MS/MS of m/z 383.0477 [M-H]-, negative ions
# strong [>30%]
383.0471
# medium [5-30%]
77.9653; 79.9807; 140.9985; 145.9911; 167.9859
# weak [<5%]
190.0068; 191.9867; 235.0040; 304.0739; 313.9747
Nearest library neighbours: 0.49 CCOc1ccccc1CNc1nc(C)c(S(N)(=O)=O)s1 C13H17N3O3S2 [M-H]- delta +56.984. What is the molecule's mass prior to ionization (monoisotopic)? 384.0547. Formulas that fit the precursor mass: C16H17ClN2O5S (+0.8 ppm), C19H13FN2O4S (-7.9 ppm), C8H17ClF3N6O2PS (+9.8 ppm); 210 CHNOPSFCl formulas within 10 ppm. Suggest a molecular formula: C16H17ClN2O5S. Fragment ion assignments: 167.9859 C7H3ClNO2-, 79.9807 H2NO2S-, 77.9653 NO2S-. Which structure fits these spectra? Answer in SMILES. NS(=O)(=O)c1cc(C(=O)Nc2cc(Cl)ccc2OCC2CCC2)co1. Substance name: N-[5-chloro-2-(cyclobutylmethoxy)phenyl]-5-sulfamoylfuran-3-carboxamide. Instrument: Bruker timsTOF Pro 2. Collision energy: 20/40/60 eV combined. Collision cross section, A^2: 196.1.
